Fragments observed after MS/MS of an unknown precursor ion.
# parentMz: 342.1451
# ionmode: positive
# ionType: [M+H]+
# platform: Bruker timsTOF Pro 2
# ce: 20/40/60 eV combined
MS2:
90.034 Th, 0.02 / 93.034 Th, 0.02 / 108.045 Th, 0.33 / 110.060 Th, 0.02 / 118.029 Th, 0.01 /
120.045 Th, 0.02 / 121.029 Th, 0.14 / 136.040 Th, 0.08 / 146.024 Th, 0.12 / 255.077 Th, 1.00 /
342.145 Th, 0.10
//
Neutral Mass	341.1376
Precursor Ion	C18H20N3O4+
Fragments	255.077 C14H11N2O3+, 146.024 C8H4NO2+, 136.040 C7H6NO2+, 121.029 C7H5O2+, 108.045 C6H6NO+
Neutral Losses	C4H9NO (morpholine) to 255.077
Formula	C18H19N3O4
Rdbe	11
Groups	amide, benzene ring, pyridine, morpholine
Name	1-methyl-N-[4-(morpholine-4-carbonyl)phenyl]-6-oxo-1,6-dihydropyridine-2-carboxamide
Smiles	Cn1c(C(=O)Nc2ccc(C(=O)N3CCOCC3)cc2)cccc1=O
